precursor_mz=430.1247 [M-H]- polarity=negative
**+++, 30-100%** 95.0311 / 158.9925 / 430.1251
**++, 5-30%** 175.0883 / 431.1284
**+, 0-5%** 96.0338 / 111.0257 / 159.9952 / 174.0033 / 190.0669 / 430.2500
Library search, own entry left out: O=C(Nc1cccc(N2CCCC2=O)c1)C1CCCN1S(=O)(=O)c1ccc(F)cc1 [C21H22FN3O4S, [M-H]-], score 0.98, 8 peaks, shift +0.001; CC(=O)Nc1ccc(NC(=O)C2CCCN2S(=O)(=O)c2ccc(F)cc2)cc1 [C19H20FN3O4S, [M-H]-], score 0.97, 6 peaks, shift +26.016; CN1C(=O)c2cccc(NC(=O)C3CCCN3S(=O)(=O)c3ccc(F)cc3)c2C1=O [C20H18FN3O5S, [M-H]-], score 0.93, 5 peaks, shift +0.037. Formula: C21H22FN3O4S. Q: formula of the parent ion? C21H21FN3O4S-. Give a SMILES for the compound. O=C(Nc1ccc(N2CCCC2=O)cc1)C1CCCN1S(=O)(=O)c1ccc(F)cc1. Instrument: Bruker timsTOF Pro 2. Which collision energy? 20/40/60 eV combined. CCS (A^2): 200.8.
